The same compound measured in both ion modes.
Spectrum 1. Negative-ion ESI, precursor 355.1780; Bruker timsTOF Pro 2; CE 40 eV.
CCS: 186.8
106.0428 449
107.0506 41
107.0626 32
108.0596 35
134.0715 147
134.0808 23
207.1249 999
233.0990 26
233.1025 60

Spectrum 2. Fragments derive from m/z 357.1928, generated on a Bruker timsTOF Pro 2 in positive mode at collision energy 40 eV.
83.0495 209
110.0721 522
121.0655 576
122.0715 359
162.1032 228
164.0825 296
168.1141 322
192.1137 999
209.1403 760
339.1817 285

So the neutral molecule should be 356.1853 from 355.1780 as [M-H]-; 356.1855 from 357.1928 as [M+H]+.
Question: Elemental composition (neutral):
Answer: C19H24N4O3
Question: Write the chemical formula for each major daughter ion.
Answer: from the [M-H]- precursor, 233.1025 C11H13N4O2-; 207.1249 C10H15N4O-; 134.0715 C7H8N3-; 107.0506 C7H7O-; 106.0428 C5H4N3-
Question: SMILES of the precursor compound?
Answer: Cc1nccc(NC2COCCC2NC(=O)Cc2ccccc2OC)n1
Question: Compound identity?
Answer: 2-(2-methoxyphenyl)-N-[(3S,4S)-3-[(2-methylpyrimidin-4-yl)amino]oxan-4-yl]acetamide
